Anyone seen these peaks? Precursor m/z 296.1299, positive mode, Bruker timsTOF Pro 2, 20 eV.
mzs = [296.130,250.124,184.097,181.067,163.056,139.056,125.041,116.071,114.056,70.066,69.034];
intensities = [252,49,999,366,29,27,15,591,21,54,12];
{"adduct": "[M+H]+", "candidate_formulas": "C15H18FNO4 (+2.2 ppm), C16H14FN5 (-2.4 ppm), C13H18ClN5O (+8.9 ppm); 26 CHNOPSFCl formulas within 10 ppm", "formula": "C15H18FNO4", "fragments": "250.124 C14H17FNO2+; 181.067 C10H10FO2+; 116.071 C5H10NO2+; 70.066 C4H8N+", "neutral_losses": "CH2O2 (formic acid (or H2O + CO)) to 250.124", "groups": "carboxylic acid, amide, benzene ring, pyrrolidine, aryl fluoride", "smiles": "O=C(O)C1CCCN1C(=O)CCCOc1ccccc1F"}
